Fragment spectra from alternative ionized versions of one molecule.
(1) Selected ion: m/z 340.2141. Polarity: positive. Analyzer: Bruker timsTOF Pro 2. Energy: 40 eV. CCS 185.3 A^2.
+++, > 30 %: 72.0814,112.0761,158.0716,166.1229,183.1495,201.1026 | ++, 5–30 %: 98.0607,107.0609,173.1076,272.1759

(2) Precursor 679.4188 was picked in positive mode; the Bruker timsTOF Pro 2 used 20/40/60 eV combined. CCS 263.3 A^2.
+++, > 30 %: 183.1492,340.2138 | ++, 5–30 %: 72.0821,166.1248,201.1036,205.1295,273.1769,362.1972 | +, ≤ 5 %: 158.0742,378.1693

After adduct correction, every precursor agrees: 339.2068 from 340.2141 as [M+H]+; 339.2058 from 679.4188 as [2M+H]+.
formula	C19H25N5O
fragments	from the [M+H]+ precursor, 201.1026 C12H13N2O+, 183.1495 C10H19N2O+, 158.0716 C9H8N3+, 112.0761 C6H10NO+, 72.0814 C4H10N+
smiles	O=C(C1CCC(NC(c2cccnc2)c2ncc[nH]2)C1)N1CCCC1
